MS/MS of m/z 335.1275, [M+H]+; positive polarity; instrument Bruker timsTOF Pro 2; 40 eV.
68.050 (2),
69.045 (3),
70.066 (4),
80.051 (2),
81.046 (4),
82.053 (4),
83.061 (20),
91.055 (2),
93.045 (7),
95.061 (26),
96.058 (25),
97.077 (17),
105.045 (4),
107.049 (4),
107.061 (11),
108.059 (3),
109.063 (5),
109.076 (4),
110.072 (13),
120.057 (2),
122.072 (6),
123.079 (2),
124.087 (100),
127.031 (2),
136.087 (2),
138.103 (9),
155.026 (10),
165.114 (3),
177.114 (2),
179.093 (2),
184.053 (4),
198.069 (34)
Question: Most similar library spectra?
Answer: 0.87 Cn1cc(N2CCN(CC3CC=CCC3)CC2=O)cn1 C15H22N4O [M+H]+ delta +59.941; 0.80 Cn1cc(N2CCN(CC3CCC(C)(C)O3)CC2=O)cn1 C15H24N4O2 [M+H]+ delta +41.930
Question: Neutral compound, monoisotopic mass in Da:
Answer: 334.1197
Question: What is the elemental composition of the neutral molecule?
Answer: C16H19ClN4O2
Question: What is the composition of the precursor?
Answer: C16H20ClN4O2+
Question: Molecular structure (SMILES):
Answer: Cn1cc(N2CCN(CCOc3ccc(Cl)cc3)CC2=O)cn1
